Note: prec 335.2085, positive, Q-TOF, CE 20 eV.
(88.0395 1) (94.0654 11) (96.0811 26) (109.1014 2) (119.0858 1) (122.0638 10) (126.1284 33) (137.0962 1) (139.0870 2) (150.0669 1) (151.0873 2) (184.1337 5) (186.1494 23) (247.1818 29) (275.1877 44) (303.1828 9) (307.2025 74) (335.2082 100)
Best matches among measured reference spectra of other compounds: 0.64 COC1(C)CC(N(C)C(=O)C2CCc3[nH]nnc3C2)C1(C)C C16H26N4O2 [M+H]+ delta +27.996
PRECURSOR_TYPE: [M+H]+
Identify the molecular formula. C17H26N4O3
Characteristic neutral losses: CH4O (methanol) to 303.1828
Report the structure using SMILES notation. COC(=O)C(CC1CCCCC1)NC(=O)C1CCc2[nH]nnc2C1
